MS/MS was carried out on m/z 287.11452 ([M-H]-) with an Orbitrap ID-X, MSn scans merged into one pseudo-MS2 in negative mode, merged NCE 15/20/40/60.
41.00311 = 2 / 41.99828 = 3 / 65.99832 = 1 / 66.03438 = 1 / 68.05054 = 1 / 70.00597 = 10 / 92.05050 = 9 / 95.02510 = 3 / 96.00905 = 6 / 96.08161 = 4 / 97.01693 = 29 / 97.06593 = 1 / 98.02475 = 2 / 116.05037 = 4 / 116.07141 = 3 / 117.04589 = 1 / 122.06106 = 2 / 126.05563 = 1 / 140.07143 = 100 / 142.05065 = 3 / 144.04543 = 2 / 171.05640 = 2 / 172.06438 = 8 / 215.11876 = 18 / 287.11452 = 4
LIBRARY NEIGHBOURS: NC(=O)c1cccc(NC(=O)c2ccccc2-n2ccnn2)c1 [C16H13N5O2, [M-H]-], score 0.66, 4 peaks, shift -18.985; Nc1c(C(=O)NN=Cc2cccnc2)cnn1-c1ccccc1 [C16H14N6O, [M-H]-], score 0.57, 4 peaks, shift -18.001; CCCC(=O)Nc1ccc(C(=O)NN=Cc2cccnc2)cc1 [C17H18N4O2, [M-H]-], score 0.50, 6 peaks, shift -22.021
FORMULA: C14H16N4O3
PRECURSOR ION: C14H15N4O3-
FRAGMENTS: 142.05065 C6H8NO3-, 116.07141 C5H10NO2-
DIAGNOSTIC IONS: 41.99828 = cyanate
SMILES: C(=O)(NC(C(=O)O)C(C)C)c1cn(-c2ccccc2)nn1
